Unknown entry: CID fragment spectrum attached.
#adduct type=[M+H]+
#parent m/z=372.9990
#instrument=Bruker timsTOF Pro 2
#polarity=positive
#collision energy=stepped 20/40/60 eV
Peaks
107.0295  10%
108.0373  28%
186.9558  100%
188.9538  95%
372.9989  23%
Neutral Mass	371.9910
Precursor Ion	C17H11BrFN2O2+
Fragments	186.9558 C7H5BrF+; 108.0373 C7H5F+; 107.0295 C7H4F+
Formula	C17H10BrFN2O2
Rdbe	13
Groups	benzene ring, furan, pyrimidine, aryl fluoride, aryl bromide
Smiles	O=c1c2oc3ccccc3c2ncn1Cc1ccc(Br)cc1F
Name	5-[(4-bromo-2-fluorophenyl)methyl]-8-oxa-3,5-diazatricyclo[7.4.0.0,2,7]trideca-1(9),2(7),3,10,12-pentaen-6-one
